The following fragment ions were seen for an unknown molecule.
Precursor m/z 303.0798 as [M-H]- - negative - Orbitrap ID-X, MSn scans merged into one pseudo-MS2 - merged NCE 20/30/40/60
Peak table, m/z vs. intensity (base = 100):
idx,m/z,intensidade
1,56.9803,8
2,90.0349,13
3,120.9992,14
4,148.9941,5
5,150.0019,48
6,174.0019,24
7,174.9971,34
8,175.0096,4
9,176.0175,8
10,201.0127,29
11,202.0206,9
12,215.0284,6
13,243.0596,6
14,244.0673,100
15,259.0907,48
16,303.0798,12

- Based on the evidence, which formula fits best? C15H16N2O3S
- Proposed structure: CCCCc1c(O)nc2sc3cc(OC)ccc3n2c1=O
- Compound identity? 3-butyl-2-hydroxy-8-methoxy-4H-pyrimido[2,1-b][1,3]benzothiazol-4-one
